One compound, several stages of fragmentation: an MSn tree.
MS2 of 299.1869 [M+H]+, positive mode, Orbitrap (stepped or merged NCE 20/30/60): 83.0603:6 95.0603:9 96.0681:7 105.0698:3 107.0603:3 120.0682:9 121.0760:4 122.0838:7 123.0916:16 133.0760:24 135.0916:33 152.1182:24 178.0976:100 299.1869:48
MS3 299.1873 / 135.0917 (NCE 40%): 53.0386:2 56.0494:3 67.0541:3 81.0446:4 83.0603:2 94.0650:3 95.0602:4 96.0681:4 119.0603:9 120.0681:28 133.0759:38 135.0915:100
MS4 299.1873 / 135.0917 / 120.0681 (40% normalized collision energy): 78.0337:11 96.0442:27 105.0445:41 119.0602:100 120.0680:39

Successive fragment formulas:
C17H23N4O+, minus C9H12N2O gives C8H11N2+, minus CH3 gives C7H8N2+
What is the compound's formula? C17H22N4O
SMILES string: Cn1ccnc1C1CCN(C(=O)NCCc2ccccc2)C1
